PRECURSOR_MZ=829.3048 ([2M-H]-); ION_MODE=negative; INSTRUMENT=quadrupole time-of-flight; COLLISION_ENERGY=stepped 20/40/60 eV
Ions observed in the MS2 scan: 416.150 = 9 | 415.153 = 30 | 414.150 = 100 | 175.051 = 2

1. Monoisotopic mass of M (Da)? 415.1566
2. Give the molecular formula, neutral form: C21H25N3O4S
3. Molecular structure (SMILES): CNC(=O)c1ccc(NC(=O)c2cccc(S(=O)(=O)N3CCCCCC3)c2)cc1
